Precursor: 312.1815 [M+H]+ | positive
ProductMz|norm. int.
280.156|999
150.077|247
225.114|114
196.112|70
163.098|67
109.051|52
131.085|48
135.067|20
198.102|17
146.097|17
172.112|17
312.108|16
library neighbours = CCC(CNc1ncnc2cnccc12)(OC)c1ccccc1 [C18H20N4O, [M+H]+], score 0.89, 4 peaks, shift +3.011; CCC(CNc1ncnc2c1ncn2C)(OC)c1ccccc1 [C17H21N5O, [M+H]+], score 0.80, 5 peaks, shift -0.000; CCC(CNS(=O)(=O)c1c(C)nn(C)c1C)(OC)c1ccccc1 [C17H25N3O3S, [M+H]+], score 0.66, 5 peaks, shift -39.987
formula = C17H21N5O
precursor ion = C17H22N5O+
fragments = 280.156 C16H18N5+, 150.077 C6H8N5+, 131.085 C10H11+
smiles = CCC(CNc1cc(C)nc2ncnn12)(OC)c1ccccc1
instrument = Orbitrap ID-X
collision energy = 30% (normalized)
